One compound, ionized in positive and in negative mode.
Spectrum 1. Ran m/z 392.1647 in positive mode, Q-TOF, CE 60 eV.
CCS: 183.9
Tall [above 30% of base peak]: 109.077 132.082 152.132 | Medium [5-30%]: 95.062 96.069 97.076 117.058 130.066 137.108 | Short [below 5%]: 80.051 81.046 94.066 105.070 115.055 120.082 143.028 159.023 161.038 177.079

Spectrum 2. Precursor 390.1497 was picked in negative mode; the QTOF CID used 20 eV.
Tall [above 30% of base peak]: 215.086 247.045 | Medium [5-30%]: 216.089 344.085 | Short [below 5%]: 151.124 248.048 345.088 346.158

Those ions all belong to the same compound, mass 391.1574 from 392.1647 as [M+H]+, 391.1570 from 390.1497 as [M-H]-.
What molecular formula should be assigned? C19H25N3O4S
Determine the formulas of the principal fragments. from the [M-H]- precursor, 344.085 C17H16N2O4S-, 215.086 C9H15N2O2S-
Annotated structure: Cc1nn(CC(C)C)c(C)c1S(=O)(=O)N1CCC(C(=O)O)c2ccccc21
